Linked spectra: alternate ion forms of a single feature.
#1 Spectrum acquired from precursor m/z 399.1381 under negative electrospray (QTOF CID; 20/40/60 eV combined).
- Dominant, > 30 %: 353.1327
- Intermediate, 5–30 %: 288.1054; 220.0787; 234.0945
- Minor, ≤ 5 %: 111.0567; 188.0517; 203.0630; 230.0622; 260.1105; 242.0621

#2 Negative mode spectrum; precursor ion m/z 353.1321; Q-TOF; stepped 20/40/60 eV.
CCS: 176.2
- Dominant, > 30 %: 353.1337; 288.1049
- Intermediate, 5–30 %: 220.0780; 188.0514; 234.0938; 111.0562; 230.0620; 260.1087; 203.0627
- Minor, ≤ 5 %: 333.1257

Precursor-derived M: 354.1399 from 399.1381 as [M+HCOO]-, 354.1394 from 353.1321 as [M-H]-.
Question: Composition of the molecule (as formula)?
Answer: C17H20F2N2O4
Question: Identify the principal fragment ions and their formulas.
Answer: from the [M-H]- precursor, 234.0938 C13H13FNO2-, 230.0620 C13H9FNO2-, 220.0780 C12H11FNO2-, 188.0514 C11H7FNO-, 111.0562 C5H7N2O-
Question: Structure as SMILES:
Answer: NC(=O)C1(O)CCN(C(=O)C2(c3ccc(F)cc3F)CCOCC2)C1
